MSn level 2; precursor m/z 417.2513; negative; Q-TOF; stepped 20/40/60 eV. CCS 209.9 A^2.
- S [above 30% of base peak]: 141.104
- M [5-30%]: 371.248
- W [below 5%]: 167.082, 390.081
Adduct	[M+HCOO]-
Formula	C21H32N4O2
Groups	amide, tertiary amine, urea, benzene ring, piperidine
Smiles	c1(C(C)N2CCC(NC(=O)NC3CCCC3C(=O)NC)CC2)ccccc1
